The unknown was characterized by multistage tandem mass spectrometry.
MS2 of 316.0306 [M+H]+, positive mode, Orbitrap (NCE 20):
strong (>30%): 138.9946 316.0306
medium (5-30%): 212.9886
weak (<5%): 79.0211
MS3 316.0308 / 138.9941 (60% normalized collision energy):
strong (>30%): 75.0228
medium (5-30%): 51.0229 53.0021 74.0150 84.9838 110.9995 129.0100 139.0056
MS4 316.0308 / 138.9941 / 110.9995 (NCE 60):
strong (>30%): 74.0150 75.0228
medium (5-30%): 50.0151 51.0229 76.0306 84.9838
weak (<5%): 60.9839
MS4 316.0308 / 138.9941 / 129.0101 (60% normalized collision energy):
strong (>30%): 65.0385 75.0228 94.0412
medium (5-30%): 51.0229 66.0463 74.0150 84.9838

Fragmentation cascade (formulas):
C15H11ClN3OS+, minus C8H7N3S gives C7H4ClO+, minus CO gives C6H4Cl+
- Determine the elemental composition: C15H10ClN3OS
- Structural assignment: O=C(Nc1nc(-c2ccccc2)ns1)c1ccccc1Cl
